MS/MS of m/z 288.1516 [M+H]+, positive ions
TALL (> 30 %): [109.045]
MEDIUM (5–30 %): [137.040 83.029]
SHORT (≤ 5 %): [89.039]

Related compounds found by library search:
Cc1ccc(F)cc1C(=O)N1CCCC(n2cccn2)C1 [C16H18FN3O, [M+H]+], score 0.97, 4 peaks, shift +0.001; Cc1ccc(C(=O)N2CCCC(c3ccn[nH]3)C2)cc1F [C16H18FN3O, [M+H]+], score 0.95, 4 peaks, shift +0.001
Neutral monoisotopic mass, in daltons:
287.1434
Anyone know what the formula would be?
C16H18FN3O
Annotated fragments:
137.040 C8H6FO+; 109.045 C7H6F+; 89.039 C7H5+
Structure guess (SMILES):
Cc1ccc(F)cc1C(=O)N1CCCC(c2ccn[nH]2)C1
MS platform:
Bruker timsTOF Pro 2
Which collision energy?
60 eV
CCS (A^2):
163.5
